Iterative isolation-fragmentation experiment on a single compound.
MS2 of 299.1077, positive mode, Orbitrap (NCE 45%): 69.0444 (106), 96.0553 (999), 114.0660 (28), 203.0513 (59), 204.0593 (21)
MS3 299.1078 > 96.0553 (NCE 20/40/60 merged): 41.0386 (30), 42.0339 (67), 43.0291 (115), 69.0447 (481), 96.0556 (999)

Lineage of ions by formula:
C14H15N6S+ -(C10H9N3S)-> C4H6N3+
adduct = [M+H]+
formula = C14H14N6S
smiles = Cc1cc(SCc2cnn(C)n2)nc(-c2ccccn2)n1
